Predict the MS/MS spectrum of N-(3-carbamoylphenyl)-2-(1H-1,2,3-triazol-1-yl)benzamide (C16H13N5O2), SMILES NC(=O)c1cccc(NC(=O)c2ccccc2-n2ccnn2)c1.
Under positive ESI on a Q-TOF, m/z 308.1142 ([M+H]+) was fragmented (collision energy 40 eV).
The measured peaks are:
Peak: 116.050, Intensity: 100
Peak: 144.045, Intensity: 31
Peak: 89.039, Intensity: 14 = C7H5+
Peak: 235.087, Intensity: 10
Peak: 92.050, Intensity: 7 = C6H6N+
Peak: 206.084, Intensity: 6
Peak: 120.045, Intensity: 6 = C7H6NO+
Peak: 166.066, Intensity: 6 = C12H8N+
Collision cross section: 162.0
